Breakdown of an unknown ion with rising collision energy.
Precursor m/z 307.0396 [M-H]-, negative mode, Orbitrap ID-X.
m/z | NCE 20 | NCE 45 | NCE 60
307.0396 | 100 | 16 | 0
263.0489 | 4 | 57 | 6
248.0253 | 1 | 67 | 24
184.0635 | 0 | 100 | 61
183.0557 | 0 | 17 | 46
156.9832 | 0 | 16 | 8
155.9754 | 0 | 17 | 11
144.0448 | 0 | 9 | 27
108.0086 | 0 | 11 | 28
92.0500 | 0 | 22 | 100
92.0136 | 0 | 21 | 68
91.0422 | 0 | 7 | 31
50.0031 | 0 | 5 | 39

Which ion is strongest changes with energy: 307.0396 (C13H11N2O5S-) at the low end, 92.0500 (C6H6N-) at the high end.
FRAGMENTS: 263.0489 C12H11N2O3S-, 248.0253 C11H8N2O3S-, 156.9832 C5H3NO3S-, 155.9754 C5H2NO3S-, 92.0500 C6H6N-, 92.0136 C5H2NO-, 91.0422 C6H5N-
FORMULA: C13H12N2O5S
SMILES: COc1ccc(S(=O)(=O)Nc2ccc(C(=O)O)cc2)cn1
